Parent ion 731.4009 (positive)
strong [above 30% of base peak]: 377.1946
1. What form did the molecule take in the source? [2M+Na]+
2. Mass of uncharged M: 354.2056
3. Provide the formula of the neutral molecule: C20H26N4O2
4. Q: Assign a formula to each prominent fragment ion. 377.1946 C20H26N4NaO2+
5. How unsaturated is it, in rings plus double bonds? 10
6. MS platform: Bruker timsTOF Pro 2
7. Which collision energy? stepped 20/40/60 eV
8. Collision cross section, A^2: 259.6
